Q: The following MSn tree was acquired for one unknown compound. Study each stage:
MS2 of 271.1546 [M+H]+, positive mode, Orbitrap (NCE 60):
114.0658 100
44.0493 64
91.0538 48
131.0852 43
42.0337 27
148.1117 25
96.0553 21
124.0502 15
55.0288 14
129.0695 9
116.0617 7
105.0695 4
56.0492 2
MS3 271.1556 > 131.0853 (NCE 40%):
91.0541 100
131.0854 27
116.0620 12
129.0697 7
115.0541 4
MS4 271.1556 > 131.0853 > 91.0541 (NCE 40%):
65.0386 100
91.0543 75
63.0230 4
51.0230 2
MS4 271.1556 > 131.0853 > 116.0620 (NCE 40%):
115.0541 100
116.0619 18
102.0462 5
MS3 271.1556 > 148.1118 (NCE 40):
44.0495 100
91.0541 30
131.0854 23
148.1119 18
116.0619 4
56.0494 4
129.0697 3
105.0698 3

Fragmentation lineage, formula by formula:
C15H19N4O+ -(C5H8N4O)-> C10H11+ -(C3H4)-> C7H7+
C15H19N4O+ -(C5H8N4O)-> C10H11+ -(CH3)-> C9H8+
C15H19N4O+ -(C5H5N3O)-> C10H14N+
FORMULA	C15H18N4O
SMILES	Cc1nc(CC(=O)N2Cc3ccccc3CC2C)n[nH]1
